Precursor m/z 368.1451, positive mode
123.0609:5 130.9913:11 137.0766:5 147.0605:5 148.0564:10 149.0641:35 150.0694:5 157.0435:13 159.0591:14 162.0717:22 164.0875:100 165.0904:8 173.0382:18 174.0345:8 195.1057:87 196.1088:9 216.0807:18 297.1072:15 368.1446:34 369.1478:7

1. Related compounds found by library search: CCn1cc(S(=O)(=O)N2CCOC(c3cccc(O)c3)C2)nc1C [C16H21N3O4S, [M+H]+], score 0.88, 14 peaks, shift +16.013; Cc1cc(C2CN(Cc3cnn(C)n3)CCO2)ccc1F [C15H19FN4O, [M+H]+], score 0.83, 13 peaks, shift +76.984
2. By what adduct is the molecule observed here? [M+H]+
3. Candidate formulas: C11H24F3N3O5S (-2.9 ppm), C17H22FN3O3S (+3.4 ppm), C19H23ClFNO3 (+7.6 ppm), C16H21F4NO4 (-7.8 ppm); 84 CHNOPSFCl formulas within 10 ppm
4. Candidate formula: C17H22FN3O3S
5. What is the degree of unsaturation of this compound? 8
6. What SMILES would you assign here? Cc1cc(C2CN(S(=O)(=O)c3cn(C(C)C)cn3)CCO2)ccc1F
7. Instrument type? Bruker timsTOF Pro 2
8. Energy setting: 20/40/60 eV combined
9. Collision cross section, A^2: 181.9
